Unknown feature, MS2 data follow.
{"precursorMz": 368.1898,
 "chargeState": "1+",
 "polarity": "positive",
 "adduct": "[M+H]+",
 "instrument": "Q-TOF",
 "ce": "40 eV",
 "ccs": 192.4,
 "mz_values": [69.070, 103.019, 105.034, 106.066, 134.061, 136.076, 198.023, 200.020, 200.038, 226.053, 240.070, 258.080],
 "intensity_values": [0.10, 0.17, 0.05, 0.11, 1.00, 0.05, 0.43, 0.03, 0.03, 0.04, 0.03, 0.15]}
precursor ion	C19H30NO4S+
formula	C19H29NO4S
rdbe	6
groups	amide; methoxy; benzene ring
smiles	COCCS(=O)(=O)c1ccc(C(=O)N(C)C2CCC(C)(C)CC2)cc1
